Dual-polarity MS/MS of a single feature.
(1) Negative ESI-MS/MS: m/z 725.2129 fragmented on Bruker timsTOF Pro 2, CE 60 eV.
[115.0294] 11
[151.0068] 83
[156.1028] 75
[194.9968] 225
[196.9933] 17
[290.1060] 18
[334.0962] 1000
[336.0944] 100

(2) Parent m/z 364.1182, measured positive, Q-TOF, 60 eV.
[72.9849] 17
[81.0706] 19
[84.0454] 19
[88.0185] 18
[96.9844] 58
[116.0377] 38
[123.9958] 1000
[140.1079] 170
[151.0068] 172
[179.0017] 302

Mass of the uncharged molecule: 363.1101 from 725.2129 as [2M-H]-, 363.1109 from 364.1182 as [M+H]+.
{"formula": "C16H18ClN5O3", "fragments": "from the [2M-H]- precursor, 156.1028 C8H14NO2-", "smiles": "O=C(O)CCC1CCCCN1C(=O)c1ccc(-n2cnnn2)cc1Cl"}
